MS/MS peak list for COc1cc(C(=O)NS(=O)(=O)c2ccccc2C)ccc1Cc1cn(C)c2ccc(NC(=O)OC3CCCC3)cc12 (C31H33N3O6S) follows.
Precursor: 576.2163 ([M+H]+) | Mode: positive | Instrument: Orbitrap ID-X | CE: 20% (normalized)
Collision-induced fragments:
weak, <5%: 146.083 [C9H10N2+] 159.091 [C10H11N2+] 293.129 [C18H17N2O2+] 318.080 [C16H16NO4S+] 337.119 [C19H17N2O4+] | medium, 5-30%: 311.139 [C18H19N2O3+] 319.107 [C19H15N2O3+] 423.190 464.163 [C25H26N3O4S+] | strong, >30%: 355.128
